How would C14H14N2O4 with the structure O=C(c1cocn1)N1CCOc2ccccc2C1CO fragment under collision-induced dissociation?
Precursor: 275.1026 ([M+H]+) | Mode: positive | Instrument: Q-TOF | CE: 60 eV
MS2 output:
Tall (> 30 %): 95.024 96.009 | Medium (5–30 %): 91.055 | Short (≤ 5 %): 67.031 70.031
Collision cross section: 241.7
